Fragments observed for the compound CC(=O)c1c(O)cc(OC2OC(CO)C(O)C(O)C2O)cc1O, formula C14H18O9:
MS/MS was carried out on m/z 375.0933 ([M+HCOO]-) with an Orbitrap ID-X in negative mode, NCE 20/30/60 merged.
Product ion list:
  123.0449 : 57 C7H7O2-
  167.0348 : 100 C8H7O4-
  191.0346 : 43 C10H7O4-
  209.0451 : 16 C10H9O5-
  329.0863 : 70 C14H17O9-
